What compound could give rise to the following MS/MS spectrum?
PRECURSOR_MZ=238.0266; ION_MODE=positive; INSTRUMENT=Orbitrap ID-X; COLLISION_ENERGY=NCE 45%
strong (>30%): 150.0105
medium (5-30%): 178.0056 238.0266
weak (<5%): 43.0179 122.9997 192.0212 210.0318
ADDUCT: [M+H]+
NEUTRAL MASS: 237.0193
FRAGMENTS: 210.0318 C10H9ClNO2+; 192.0212 C10H7ClNO+; 178.0056 C9H5ClNO+; 150.0105 C8H5ClN+
FORMULA: C11H8ClNO3
RDBE: 8
GROUPS: carboxylic acid, benzene ring, aryl chloride
SMILES: c1(Cl)ccc(-c2nc(C(=O)O)c(C)o2)cc1
